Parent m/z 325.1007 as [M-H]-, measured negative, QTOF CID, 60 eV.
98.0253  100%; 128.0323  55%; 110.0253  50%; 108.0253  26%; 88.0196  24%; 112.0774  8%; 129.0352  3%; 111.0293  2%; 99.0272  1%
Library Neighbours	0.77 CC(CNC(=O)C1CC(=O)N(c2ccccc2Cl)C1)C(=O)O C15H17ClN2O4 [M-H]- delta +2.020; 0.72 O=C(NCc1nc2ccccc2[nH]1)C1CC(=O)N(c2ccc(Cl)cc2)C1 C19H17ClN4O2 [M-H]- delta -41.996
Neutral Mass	326.1078
Formula	C15H16F2N2O4
Fragments	128.0323 C6H4F2N-; 112.0774 C6H10NO-; 108.0253 C6H3FN-; 98.0253 C4H4NO2-; 88.0196 C6H2N-
Smiles	O=C(O)CCCNC(=O)C1CC(=O)N(c2cc(F)cc(F)c2)C1
